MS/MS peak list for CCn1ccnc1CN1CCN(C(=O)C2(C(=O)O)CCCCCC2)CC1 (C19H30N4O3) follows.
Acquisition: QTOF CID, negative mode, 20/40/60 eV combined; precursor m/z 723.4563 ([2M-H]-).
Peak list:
165.114 0.02 (C8H13N4-); 209.166 0.02 (C12H21N2O-); 220.146 0.02; 248.177 0.07; 289.204 0.08 (C16H25N4O-); 317.235 1.00 (C18H29N4O-); 361.225 0.16 (C19H29N4O3-)
Ion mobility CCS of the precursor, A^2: 267.8
